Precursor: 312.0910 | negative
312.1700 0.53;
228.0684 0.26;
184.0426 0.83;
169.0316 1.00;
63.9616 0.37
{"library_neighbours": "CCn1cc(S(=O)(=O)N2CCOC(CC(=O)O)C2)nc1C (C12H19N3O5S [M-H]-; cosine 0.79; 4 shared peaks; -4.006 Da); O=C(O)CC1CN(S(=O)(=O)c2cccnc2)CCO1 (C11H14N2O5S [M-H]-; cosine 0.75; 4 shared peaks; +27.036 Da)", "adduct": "[M-H]-", "candidate_formulas": "C14H19NO5S (-0.4 ppm), C13H17FN3O3P (-2.8 ppm), C7H16F5N5OS (-4.1 ppm), C15H15N5OS (-4.6 ppm); 22 CHNOPSFCl formulas within 5 ppm", "formula": "C14H19NO5S", "precursor_ion": "C14H18NO5S-", "rdbe": "6", "smiles": "Cc1ccc(S(=O)(=O)N2CCOC(CC(=O)O)C2)cc1C", "instrument": "Orbitrap ID-X", "collision_energy": "NCE 45%"}
